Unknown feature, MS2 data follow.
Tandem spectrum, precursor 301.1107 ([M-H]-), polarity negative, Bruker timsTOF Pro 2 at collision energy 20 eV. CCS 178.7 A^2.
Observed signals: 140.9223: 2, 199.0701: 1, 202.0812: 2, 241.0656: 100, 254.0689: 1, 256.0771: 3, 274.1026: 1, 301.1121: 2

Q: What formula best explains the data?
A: C15H15FN4O2
Q: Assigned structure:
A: Cc1noc2ncnc(N(CCO)Cc3cccc(F)c3)c12
